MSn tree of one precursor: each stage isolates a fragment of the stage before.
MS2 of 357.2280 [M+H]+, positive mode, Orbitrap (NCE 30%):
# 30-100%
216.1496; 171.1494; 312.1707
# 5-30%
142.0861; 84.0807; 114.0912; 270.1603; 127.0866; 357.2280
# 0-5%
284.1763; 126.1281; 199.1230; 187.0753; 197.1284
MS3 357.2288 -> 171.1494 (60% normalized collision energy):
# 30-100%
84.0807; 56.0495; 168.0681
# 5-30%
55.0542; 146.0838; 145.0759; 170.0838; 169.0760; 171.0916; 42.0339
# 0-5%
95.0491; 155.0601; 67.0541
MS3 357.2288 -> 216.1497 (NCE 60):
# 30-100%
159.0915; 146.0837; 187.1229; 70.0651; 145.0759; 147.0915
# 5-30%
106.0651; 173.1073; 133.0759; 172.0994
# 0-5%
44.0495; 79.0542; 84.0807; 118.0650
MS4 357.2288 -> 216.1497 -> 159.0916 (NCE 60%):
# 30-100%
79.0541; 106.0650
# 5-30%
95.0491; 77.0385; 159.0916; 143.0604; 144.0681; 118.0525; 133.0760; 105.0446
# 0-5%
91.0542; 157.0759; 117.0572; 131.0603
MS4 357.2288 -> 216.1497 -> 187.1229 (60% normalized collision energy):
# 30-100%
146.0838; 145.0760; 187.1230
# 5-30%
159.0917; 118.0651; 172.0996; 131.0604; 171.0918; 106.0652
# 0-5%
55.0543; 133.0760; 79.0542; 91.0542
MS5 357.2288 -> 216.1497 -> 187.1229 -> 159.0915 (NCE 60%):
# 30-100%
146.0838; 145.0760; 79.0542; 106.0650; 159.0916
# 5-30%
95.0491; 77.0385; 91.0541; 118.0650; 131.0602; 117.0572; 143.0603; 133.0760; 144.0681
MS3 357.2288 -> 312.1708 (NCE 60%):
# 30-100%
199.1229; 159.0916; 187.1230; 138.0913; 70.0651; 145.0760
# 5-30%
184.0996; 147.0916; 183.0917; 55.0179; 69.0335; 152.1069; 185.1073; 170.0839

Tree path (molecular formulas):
C20H29N4O2+ -(C11H10N2O)-> C9H19N2O+
C20H29N4O2+ -(C7H11NO2)-> C13H18N3+ -(C3H7N)-> C10H11N2+
C20H29N4O2+ -(C7H11NO2)-> C13H18N3+ -(CH3N)-> C12H15N2+ -(C2H4)-> C10H11N2+
C20H29N4O2+ -(C2H7N)-> C18H22N3O2+
FORMULA	C20H28N4O2
SMILES	N(CC)C(=O)CCCC(=O)N1CCCC(c2nc3ccc(C)cc3[nH]2)C1
